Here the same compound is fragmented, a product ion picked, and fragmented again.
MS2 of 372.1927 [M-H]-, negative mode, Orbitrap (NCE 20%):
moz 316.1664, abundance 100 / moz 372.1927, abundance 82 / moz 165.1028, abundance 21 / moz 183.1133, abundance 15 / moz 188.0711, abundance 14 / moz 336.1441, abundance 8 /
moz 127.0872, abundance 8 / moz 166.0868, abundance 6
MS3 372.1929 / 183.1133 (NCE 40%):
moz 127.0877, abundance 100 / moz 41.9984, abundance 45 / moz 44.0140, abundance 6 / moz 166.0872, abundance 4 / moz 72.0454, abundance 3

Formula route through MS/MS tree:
C20H26N3O4-, minus C11H11NO2 gives C9H15N2O2-
Q: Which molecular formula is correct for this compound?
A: C20H27N3O4
Q: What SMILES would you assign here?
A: CCC(=O)N1CCCCC1C(=O)NC1CC(=O)N(c2cccc(OC)c2)C1
